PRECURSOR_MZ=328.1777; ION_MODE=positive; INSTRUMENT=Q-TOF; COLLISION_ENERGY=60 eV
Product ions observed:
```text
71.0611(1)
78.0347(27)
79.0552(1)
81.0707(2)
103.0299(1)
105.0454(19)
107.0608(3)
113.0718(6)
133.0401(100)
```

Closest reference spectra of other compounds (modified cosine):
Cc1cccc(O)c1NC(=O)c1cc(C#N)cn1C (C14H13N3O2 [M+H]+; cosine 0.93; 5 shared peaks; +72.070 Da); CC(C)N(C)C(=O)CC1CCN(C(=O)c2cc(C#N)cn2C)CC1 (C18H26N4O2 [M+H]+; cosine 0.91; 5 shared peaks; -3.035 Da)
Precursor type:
[M+H]+
Neutral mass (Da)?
327.1695
Predicted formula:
C17H21N5O2
Which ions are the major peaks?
133.0401 C7H5N2O+; 113.0718 C5H9N2O+; 105.0454 C6H5N2+; 78.0347 C5H4N+
Which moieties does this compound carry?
amide, nitrile
Annotated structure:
CCc1nnc(CC2CCC(NC(=O)c3ccc(C#N)n3C)C2)o1
